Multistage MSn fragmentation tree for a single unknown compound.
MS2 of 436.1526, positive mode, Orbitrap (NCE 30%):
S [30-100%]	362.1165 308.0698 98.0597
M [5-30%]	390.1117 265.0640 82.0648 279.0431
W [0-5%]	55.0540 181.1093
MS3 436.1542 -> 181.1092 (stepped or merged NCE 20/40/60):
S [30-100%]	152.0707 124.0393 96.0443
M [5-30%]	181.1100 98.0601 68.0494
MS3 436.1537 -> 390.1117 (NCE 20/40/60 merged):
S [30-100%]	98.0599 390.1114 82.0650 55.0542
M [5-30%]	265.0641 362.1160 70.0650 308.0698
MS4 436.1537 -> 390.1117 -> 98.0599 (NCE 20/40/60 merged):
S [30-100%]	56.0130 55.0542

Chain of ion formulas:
C20H26N3O6S+ -(C2H6O)-> C18H20N3O5S+ -(C13H12N2O4S)-> C5H8NO+
Which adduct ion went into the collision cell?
[M+H]+
Which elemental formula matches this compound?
C20H25N3O6S
SMILES:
CCOC(=O)C1CCN(S(=O)(=O)c2ccc3onc(C(=O)N4CCCC4)c3c2)CC1
Which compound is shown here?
ETHYL 1-{[3-(PYRROLIDINE-1-CARBONYL)-1,2-BENZOXAZOL-5-YL]SULFONYL}PIPERIDINE-4-CARBOXYLATE
